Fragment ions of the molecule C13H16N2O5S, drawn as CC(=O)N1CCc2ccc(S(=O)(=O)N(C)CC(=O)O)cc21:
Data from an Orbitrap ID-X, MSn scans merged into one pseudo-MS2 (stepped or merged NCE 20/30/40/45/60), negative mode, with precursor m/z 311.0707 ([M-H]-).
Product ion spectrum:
mzs: [41.0030, 63.9621, 79.9571, 116.0503, 118.0659, 119.0500, 132.0451, 134.0608, 160.0762, 176.0712, 183.0115, 211.0538, 224.0377, 253.0641, 311.0694]
intensities: [8, 8, 4, 29, 29, 4, 3, 5, 94, 5, 9, 3, 100, 3, 18]
annotation: ["C2HO-", "O2S-", "O3S-", "C8H6N-", "C8H8N-", null, "C8H6NO-", "C8H8NO-", "C10H10NO-", null, null, "C9H11N2O2S-", "C10H10NO3S-", "C11H13N2O3S-", "C13H15N2O5S-"]
